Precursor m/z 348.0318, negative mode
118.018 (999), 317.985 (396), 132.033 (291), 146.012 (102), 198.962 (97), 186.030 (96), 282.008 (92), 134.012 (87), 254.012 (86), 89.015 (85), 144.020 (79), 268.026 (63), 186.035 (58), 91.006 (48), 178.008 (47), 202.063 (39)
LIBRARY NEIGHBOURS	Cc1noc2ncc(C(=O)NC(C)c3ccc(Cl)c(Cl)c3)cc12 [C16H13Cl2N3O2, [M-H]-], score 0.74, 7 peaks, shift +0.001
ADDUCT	[M-H]-
FORMULA	C16H13Cl2N3O2
FRAGMENTS	317.985 C14H6Cl2N3O2-, 282.008 C14H5ClN3O2-, 198.962 C8H3Cl2NO-, 178.008 C9H5ClNO-, 144.020 C7H2N3O-
GROUPS	amide; benzene ring; pyridine; aryl chloride
SMILES	c1cc(Cl)cc(Cl)c1C(C)NC(=O)c1cnc2onc(C)c2c1
INSTRUMENT	Bruker timsTOF Pro 2
COLLISION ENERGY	40 eV
CCS	182.6
